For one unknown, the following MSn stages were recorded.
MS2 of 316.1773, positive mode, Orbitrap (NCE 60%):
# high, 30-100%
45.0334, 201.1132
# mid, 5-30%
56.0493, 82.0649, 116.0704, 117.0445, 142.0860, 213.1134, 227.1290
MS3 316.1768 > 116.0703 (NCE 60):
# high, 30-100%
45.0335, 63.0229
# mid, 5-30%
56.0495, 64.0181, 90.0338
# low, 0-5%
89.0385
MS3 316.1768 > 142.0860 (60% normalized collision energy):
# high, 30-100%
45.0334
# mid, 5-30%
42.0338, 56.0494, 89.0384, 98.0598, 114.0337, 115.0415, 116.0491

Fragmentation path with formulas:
C16H22N5O2+ -(C11H12N4)-> C5H10NO2+
C16H22N5O2+ -(C9H10N4)-> C7H12NO2+
ADDUCT	[M+H]+
FORMULA	C16H21N5O2
SMILES	c1c(N2CCN(C(=O)COC)CC2)nc(C)nc1-n1cccc1
